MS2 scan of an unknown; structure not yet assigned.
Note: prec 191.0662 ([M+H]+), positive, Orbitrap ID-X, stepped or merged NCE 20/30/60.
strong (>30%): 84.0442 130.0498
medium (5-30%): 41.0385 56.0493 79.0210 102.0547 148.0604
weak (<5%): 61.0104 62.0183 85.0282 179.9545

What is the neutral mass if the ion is [M+H]+? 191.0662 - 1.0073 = 190.0589 Da.
Searched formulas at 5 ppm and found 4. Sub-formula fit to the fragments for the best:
C6H10N2O5 -0.3 ppm, 94%
C12H8F2 -2.5 ppm, 2%
C9H15ClS +3.3 ppm, 4%
C7H14N2S2 -4.8 ppm, 14%
m/z 84.0442 -> C4H6NO+ (from C6H10N2O5); no match within C7H14N2S2.
Most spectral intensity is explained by C6H10N2O5; it sits at -0.3 ppm with RDBE 3.
Breaking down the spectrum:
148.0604 C5H10NO4+, loss of isocyanic acid (CHNO)
130.0498 C5H8NO3+, loss of CH3NO2
102.0547 C4H8NO2+, loss of C2H3NO3
84.0442 C4H6NO+, loss of C2H5NO4
56.0493 C3H6N+, loss of C3H5NO5
41.0385 C3H5+, loss of C3H6N2O5
Possible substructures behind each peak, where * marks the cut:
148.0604 *NC(CCC(=O)O)C(=O)O
Top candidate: Carglumic acid, C6H10N2O5, SMILES NC(=O)NC(CCC(=O)O)C(=O)O
What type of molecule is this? Organic acids and derivatives > Carboxylic acids and derivatives > Amino acids, peptides, and analogues
Known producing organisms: Homo sapiens, Caenorhabditis elegans
